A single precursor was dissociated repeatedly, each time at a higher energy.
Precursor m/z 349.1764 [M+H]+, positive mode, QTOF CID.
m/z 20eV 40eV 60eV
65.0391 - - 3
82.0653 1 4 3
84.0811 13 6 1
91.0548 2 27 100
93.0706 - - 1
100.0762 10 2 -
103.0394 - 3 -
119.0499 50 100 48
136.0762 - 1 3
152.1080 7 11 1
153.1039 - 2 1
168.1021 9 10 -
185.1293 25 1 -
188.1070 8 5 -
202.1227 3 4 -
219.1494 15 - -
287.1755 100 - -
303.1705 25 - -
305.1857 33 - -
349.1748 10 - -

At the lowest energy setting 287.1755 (C17H23N2O2+) is the base peak; at the highest, 91.0548 (C7H7+) is.
{"fragments": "305.1857 C17H25N2O3+, 303.1705 C17H23N2O3+, 287.1755 C17H23N2O2+, 219.1494 C13H19N2O+, 185.1293 C9H17N2O2+, 168.1021 C9H14NO2+, 152.1080 C9H14NO+, 119.0499 C8H7O+", "formula": "C18H24N2O5", "smiles": "COC(C)(C(=O)O)C(=O)N1CCC(NC(=O)c2cccc(C)c2)CC1"}
